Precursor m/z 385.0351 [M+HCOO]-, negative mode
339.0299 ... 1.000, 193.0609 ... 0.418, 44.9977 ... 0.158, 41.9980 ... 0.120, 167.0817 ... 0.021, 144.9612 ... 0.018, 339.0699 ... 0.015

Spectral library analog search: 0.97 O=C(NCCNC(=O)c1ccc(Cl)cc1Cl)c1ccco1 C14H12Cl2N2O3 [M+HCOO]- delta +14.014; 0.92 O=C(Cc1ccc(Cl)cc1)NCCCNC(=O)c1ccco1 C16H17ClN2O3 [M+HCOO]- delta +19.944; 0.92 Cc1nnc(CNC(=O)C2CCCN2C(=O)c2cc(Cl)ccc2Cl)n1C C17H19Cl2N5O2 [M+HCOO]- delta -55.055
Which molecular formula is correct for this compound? C15H14Cl2N2O3
Elucidated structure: O=C(NCCCNC(=O)c1cc(Cl)ccc1Cl)c1ccco1
Instrument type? Orbitrap ID-X
Energy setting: NCE 20
